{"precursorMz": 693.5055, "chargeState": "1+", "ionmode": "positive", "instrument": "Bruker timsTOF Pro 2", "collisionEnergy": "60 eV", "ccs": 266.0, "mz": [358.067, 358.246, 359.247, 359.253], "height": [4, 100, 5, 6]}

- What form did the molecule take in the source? [2M+Na]+
- Elemental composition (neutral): C19H33N3O2
- Any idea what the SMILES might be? C1CN2CCC1C(C(=O)NCC1CCCC1NC(=O)C(C)(C)C)C2
